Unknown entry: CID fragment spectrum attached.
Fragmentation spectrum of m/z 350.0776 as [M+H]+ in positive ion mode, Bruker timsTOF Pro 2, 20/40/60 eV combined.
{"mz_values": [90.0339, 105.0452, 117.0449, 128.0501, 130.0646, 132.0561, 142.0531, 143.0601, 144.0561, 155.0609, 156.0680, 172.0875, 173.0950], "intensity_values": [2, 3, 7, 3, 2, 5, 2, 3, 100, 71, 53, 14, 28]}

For [M+H]+ the neutral molecule weighs 350.0776 - 1.0073 = 349.0703.
Of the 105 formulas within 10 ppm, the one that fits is C16H13F2N3O2S (+1.9 ppm, RDBE 11).
Proposed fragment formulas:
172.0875 C10H10N3+, loss of C6H4F2O2S
156.0680 C10H8N2+, loss of C6H6F2NO2S
155.0609 C10H7N2+, loss of C6H7F2NO2S
144.0561 C8H6N3+, loss of C8H8F2O2S
117.0449 C7H5N2+, loss of C9H9F2NO2S
Answer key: N-[5-cyano-2-(cyclopropylamino)phenyl]-2,6-difluorobenzene-1-sulfonamide (C16H13F2N3O2S); SMILES N#Cc1ccc(NC2CC2)c(NS(=O)(=O)c2c(F)cccc2F)c1
